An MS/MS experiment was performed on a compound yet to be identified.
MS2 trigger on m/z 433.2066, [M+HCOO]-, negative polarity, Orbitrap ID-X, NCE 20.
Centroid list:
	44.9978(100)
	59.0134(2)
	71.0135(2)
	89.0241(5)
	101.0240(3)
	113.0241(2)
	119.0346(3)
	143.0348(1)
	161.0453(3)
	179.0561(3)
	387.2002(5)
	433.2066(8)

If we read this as [M+HCOO]-, the neutral should be 433.2066 - 44.9982 = 388.2084 Da.
Against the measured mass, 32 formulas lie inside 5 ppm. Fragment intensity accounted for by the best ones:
C16H24N10O2 +0.1 ppm, 100%
C20H33FO4S +0.1 ppm, 100%
C18H27F3N4O2 -0.6 ppm, 100%
C19H32O8 -3.4 ppm, 100%
C15H28N6O6 +3.5 ppm, 100%
Tie-break: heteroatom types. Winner C19H32O8 (-3.4 ppm, RDBE 4); runner-up C16H24N10O2 needs more element kinds.
Fragments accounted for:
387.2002 C19H31O8-, loss of formic acid from the adduct (CH2O2)
161.0453 C6H9O5-, loss of C14H24O5
89.0241 C3H5O3-, loss of C17H28O7
44.9978 CHO2-, loss of C19H32O8
Rough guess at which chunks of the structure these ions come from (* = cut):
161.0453 *C1OC(CO)C(O)C(O)C1O
Compound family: Prenol lipids
Annotation: OC1(C=CC(C)=O)C(C)CC(OC2OC(CO)C(O)C(O)C2O)CC1(C)C, C19H32O8
